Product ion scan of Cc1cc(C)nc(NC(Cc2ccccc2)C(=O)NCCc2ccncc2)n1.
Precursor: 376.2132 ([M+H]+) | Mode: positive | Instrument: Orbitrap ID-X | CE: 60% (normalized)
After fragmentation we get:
{"data": [[226.134, 100, "C14H16N3+"], [106.065, 51, "C7H8N+"], [197.107, 24, "C13H13N2+"], [124.087, 5, "C6H10N3+"], [209.107, 5, "C14H13N2+"], [103.054, 4, "C8H7+"], [182.084, 3], [199.123, 3], [91.054, 2, "C7H7+"], [146.060, 2, "C9H8NO+"], [125.071, 2], [82.065, 2]]}
